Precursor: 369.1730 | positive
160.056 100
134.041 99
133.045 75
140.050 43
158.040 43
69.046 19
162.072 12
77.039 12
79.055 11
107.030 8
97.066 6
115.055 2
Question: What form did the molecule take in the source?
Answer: [M+H]+
Question: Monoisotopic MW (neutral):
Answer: 368.1649
Question: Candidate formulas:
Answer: C17H30F2O2S2 (+0.5 ppm), C9H24ClF3N8O2 (-1.5 ppm), C12H23ClF2N8O (+1.6 ppm), C20H21FN4O2 (+2.4 ppm), C15H28O10 (-6.9 ppm); 72 CHNOPSFCl formulas within 10 ppm
Question: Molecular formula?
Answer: C20H21FN4O2
Question: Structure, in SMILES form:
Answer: N#Cc1cc(F)cc(C2(C(=O)NC3CC(Cn4ccnc4)CC3O)CC2)c1
Question: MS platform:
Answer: Bruker timsTOF Pro 2
Question: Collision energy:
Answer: 60 eV
Question: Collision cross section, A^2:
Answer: 188.1
